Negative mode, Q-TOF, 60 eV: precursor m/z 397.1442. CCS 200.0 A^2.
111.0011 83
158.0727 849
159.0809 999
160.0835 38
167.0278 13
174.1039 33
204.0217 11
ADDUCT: [M-H]-
NEUTRAL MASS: 398.1510
FORMULA: C21H23ClN4O2
NAME: 4-[(4-chlorophenyl)formamido]-N-[2-cyano-4-(dimethylamino)-5-methylphenyl]butanamide
SMILES: Cc1cc(NC(=O)CCCNC(=O)c2ccc(Cl)cc2)c(C#N)cc1N(C)C
